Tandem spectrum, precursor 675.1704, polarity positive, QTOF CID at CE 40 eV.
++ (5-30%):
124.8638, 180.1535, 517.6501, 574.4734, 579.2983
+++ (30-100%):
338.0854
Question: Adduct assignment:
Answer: [2M+H]+
Question: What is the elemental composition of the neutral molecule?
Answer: C16H19NO3S2
Question: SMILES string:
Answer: CS(=O)(=O)C1CCCN(C(=O)c2cc3ccccc3s2)CC1
